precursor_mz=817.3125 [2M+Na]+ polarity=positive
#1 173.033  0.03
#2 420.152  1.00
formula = C19H22F3N3O3
instrument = Bruker timsTOF Pro 2
collision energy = 40 eV
ccs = 274.0
